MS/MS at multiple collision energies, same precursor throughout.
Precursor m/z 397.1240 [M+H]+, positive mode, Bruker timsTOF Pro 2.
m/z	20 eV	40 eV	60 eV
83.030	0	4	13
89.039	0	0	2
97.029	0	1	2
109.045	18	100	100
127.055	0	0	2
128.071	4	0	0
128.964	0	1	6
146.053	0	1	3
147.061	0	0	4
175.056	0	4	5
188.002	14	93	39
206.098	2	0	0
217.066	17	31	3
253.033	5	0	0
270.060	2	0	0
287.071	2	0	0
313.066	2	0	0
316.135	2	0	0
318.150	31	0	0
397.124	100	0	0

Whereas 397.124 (C18H22FN2O5S+) is the most intense fragment under gentle conditions, 109.045 (C7H6F+) prevails under harsh ones.
{"fragments": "318.150 C18H21FNO3+; 217.066 C13H10FO2+; 188.002 C6H6NO4S+; 109.045 C7H6F+", "formula": "C18H21FN2O5S", "smiles": "Cc1oc(S(N)(=O)=O)cc1C(=O)N(Cc1cccc(F)c1)CC1CCCO1"}
